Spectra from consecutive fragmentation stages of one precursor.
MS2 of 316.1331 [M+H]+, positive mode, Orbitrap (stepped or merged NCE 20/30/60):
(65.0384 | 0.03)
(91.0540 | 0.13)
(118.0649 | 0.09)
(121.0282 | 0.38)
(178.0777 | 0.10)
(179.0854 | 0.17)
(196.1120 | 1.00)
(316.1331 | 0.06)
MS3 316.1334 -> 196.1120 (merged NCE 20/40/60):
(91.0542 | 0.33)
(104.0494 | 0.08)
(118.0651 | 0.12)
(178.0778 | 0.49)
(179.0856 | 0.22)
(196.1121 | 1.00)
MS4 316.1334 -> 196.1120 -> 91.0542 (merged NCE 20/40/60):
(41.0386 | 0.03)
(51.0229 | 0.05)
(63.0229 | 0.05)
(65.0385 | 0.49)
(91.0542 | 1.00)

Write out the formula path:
C21H18NO2+ -(C7H4O2)-> C14H14N+ -(C7H7N)-> C7H7+
Formula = C21H17NO2
Smiles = Oc1ccccc1C1=NC(c2ccccc2)C(c2ccccc2)O1
